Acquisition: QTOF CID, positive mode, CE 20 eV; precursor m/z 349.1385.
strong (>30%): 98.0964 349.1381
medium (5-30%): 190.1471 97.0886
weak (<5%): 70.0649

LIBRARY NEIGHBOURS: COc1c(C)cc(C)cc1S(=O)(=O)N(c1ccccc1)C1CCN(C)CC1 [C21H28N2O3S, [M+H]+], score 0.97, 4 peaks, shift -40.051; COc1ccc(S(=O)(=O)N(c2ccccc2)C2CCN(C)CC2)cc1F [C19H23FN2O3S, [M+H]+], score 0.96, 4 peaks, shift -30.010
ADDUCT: [M+H]+
NEUTRAL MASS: 348.1308
CANDIDATE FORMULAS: C26H17F (-0.6 ppm), C18H21FN2O2S (+1.3 ppm), C16H20F4N2S (+8.3 ppm), C8H25ClN8OS2 (+8.9 ppm); 87 CHNOPSFCl formulas within 10 ppm
FORMULA: C18H21FN2O2S
GROUPS: tertiary amine; aniline nitrogen; sulfonamide; benzene ring; piperidine; aryl fluoride
SMILES: CN1CCC(N(c2ccccc2)S(=O)(=O)c2cccc(F)c2)CC1
